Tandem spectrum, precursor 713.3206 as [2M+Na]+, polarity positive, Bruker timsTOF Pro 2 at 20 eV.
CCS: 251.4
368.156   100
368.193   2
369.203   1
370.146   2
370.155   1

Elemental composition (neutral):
C16H22F3N3O2
